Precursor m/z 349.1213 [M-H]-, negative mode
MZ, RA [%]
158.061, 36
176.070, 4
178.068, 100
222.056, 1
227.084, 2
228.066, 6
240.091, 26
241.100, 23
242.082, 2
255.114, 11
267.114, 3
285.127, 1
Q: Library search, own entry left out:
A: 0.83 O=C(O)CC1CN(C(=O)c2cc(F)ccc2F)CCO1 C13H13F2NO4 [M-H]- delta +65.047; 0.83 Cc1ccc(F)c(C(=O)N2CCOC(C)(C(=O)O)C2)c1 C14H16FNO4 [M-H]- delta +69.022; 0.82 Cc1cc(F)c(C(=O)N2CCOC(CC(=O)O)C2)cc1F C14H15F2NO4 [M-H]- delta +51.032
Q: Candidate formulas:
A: C17H19FN2O5 (+2.2 ppm), C10H16F2N8O4 (+6.6 ppm), C10H19F5N6S (-7.5 ppm), C12H23Cl2F3N4 (+9.7 ppm); 85 CHNOPSFCl formulas within 10 ppm
Q: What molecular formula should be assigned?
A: C17H19FN2O5
Q: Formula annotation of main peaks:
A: 255.114 C15H15N2O2-; 241.100 C11H14FN2O3-; 228.066 C13H10NO3-; 178.068 C10H9FNO-; 158.061 C10H8NO-
Q: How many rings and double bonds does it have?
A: 9
Q: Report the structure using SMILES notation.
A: O=C(O)CC1CN(C(=O)c2cc(N3CCCC3=O)ccc2F)CCO1
Q: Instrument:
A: Bruker timsTOF Pro 2
Q: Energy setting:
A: 40 eV
Q: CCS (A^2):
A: 179.2
